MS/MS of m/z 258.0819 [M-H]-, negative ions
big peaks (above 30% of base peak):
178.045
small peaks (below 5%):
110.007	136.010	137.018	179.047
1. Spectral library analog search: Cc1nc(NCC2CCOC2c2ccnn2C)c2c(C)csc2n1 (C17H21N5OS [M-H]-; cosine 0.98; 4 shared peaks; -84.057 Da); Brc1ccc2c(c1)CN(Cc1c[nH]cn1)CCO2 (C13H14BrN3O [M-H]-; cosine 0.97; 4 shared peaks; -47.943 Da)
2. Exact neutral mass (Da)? 259.0892
3. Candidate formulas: C12H13N5S (0.0 ppm), C8H18FNO5S (+0.8 ppm), C9H20ClFNO2P (-4.8 ppm), C8H15F2NO6 (+9.4 ppm); 22 CHNOPSFCl formulas within 10 ppm
4. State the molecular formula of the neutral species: C12H13N5S
5. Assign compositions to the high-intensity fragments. 178.045 C8H8N3S-
6. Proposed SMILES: Cc1nc(NCc2ncc[nH]2)c2c(C)csc2n1
7. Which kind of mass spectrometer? Bruker timsTOF Pro 2
8. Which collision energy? 20/40/60 eV combined
9. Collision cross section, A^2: 160.1
